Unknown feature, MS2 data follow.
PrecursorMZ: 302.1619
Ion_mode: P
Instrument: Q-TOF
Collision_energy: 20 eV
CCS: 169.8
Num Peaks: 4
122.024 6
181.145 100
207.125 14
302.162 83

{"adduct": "[M+H]+", "formula": "C15H19N5O2", "groups": "amide; pyridine; piperidine", "smiles": "CCn1cnnc1C1CCN(C(=O)c2ccc(O)nc2)CC1"}
